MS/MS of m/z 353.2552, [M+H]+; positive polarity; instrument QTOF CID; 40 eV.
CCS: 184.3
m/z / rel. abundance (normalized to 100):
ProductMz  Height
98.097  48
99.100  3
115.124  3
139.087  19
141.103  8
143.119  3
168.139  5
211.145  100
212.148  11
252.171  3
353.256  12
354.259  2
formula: C18H32N4O3
groups: lactam; tertiary amine; urea; piperidine
smiles: CCN1CCCN(C(=O)NC2CCN(CC3CCOC3)CC2)CC1=O
